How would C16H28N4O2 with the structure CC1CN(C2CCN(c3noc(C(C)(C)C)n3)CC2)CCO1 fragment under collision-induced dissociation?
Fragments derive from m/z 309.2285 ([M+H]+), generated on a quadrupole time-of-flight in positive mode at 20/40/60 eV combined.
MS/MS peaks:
BIG PEAKS [> 30 %]: m/z 208.145 [C11H18N3O+]	309.229 [C16H29N4O2+]
MID-SIZE PEAKS [5–30 %]: m/z 82.066 [C5H8N+]	152.082 [C7H10N3O+]	154.098 [C7H12N3O+]	180.114 [C9H14N3O+]
SMALL PEAKS [≤ 5 %]: m/z 124.087 [C6H10N3+]
